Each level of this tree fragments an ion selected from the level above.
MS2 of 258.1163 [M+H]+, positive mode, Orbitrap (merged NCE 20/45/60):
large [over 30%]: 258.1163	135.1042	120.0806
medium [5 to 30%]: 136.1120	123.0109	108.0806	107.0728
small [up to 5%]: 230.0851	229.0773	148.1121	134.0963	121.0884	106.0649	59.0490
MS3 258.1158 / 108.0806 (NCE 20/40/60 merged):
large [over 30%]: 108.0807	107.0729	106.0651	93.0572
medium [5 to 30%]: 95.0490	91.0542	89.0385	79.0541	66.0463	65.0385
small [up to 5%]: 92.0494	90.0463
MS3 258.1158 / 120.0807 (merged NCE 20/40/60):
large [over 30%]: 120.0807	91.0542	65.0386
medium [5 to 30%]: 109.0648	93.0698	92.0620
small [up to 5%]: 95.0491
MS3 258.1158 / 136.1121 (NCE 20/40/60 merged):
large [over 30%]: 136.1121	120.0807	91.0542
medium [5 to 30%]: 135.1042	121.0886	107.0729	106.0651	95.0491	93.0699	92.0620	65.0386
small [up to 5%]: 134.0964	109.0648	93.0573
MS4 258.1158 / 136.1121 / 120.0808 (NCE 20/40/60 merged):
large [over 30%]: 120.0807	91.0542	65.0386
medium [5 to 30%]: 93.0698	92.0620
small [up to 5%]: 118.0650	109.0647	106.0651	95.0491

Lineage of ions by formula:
C12H20NO3S+, minus C5H10O3S gives C7H10N+
C12H20NO3S+, minus C4H10O3S gives C8H10N+
C12H20NO3S+, minus C3H6O3S gives C9H14N+, minus CH4 gives C8H10N+
Deduce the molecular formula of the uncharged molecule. C12H19NO3S
Output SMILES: C(CN(CC)c1cccc(C)c1)CS(=O)(=O)O
